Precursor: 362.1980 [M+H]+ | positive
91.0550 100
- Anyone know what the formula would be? C21H23N5O
- What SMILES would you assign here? O=C(NCC1(c2ccccc2)CCC1)Nc1ncn(Cc2ccccc2)n1
- MS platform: Bruker timsTOF Pro 2
- Which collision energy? 60 eV
- CCS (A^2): 191.2
